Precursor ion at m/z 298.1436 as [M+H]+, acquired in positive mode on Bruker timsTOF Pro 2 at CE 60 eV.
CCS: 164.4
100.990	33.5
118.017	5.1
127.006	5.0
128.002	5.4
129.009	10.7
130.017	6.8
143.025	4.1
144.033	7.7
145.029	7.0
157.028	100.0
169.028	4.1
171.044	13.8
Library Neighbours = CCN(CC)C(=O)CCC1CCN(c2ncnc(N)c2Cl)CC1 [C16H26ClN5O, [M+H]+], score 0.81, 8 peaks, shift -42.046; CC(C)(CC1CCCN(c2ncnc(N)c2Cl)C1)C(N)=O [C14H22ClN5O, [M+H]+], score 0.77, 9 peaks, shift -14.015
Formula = C13H20ClN5O
Precursor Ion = C13H21ClN5O+
Fragments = 171.044 C6H8ClN4+; 157.028 C5H6ClN4+; 145.029 C4H6ClN4+
Smiles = CC(=O)NC(C)C1CCN(c2ncnc(N)c2Cl)CC1
